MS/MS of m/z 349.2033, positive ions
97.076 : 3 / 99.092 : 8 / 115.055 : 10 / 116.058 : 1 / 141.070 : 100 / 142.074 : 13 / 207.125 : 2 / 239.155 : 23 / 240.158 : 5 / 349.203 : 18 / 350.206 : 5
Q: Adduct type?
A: [M+H]+
Q: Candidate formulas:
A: C13H26ClFN8 (+2.1 ppm), C11H25FN10S (-2.3 ppm), C21H24N4O (+2.9 ppm), C13H28N6O3S (+4.8 ppm), C10H26F2N6O5 (+7.9 ppm); 32 CHNOPSFCl formulas within 10 ppm
Q: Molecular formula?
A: C21H24N4O
Q: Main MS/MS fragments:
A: 239.155 C16H19N2+, 141.070 C11H9+, 99.092 C5H11N2+, 97.076 C5H9N2+
Q: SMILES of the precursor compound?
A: c1ccc2c(CN3CCN(Cc4nnc(C5CC5)o4)CC3)cccc2c1
Q: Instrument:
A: Bruker timsTOF Pro 2
Q: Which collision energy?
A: stepped 20/40/60 eV
Q: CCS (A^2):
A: 184.0
